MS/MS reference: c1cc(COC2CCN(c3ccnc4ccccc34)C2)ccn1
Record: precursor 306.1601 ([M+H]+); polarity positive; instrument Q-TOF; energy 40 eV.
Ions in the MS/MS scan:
strong (>30%): 157.0767 [C10H9N2+] 197.1084 [C13H13N2+] 306.1608 [C19H20N3O+]
medium (5-30%): 108.0450 [C6H6NO+] 130.0656 [C9H8N+] 156.0703 [C10H8N2+] 171.0928 [C11H11N2+] 213.1033 [C13H13N2O+]
weak (<5%): 143.0742 [C10H9N+] 169.0777 [C11H9N2+] 180.0816 [C13H10N+] 185.1086 [C12H13N2+]
